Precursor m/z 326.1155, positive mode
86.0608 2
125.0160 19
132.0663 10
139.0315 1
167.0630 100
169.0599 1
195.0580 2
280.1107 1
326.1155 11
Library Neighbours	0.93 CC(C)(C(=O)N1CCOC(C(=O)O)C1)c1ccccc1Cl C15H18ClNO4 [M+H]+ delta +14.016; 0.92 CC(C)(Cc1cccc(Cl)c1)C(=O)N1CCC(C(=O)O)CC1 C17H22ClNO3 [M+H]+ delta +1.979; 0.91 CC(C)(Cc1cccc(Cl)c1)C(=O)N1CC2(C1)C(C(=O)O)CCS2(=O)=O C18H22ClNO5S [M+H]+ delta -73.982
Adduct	[M+H]+
Neutral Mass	325.1081
Formula	C16H20ClNO4
Fragments	167.0630 C10H12Cl+, 132.0663 C5H10NO3+, 125.0160 C7H6Cl+
Diagnostic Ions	125.0160 = chlorobenzyl
Smiles	CC(C)(Cc1cccc(Cl)c1)C(=O)N1CCOC(C(=O)O)C1
Instrument	Bruker timsTOF Pro 2
Collision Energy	20 eV
Ccs	163.3
